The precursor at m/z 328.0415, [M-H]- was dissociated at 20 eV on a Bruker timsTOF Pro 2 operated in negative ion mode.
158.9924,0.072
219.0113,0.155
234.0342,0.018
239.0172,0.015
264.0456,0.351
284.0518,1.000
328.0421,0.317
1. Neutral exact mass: 329.0482
2. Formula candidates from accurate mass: C13H16NO5PS (+0.3 ppm), C12H12FN3O5S (+1.8 ppm), C8H16F4NO4PS (+4.2 ppm), C12H15ClF3NO2S (+7.2 ppm), C10H20NO5PS2 (-10.0 ppm); 86 CHNOPSFCl formulas within 10 ppm
3. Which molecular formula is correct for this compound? C12H12FN3O5S
4. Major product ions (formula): 284.0518 C11H11FN3O3S-; 158.9924 C6H4FO2S-
5. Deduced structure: O=C(O)c1ccc(S(=O)(=O)Nc2cnn(CCO)c2)c(F)c1
6. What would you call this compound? 3-fluoro-4-{[1-(2-hydroxyethyl)-1H-pyrazol-4-yl]sulfamoyl}benzoic acid
